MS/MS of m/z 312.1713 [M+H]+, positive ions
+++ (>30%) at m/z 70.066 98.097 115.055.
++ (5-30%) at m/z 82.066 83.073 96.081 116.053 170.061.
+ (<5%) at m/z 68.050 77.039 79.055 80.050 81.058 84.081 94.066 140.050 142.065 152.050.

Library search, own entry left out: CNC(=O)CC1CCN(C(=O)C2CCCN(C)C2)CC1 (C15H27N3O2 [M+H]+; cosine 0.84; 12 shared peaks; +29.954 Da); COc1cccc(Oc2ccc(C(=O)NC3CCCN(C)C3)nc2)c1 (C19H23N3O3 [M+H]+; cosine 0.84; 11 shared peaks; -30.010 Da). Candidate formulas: C12H27Cl2N5 (-1.1 ppm), C18H21N3O2 (+2.1 ppm), C10H26ClN7S (-6.0 ppm), C11H26FN5S2 (+8.5 ppm); 26 CHNOPSFCl formulas within 10 ppm. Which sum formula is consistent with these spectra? C18H21N3O2. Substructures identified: amide; tertiary amine; benzene ring; pyridine; piperidine. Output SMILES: c1(Oc2ccccc2)ccc(C(=O)NC2CCCN(C)C2)nc1. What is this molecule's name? N-(1-methylpiperidin-3-yl)-5-phenoxypyridine-2-carboxamide. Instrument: Bruker timsTOF Pro 2. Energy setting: 60 eV. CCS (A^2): 188.6.
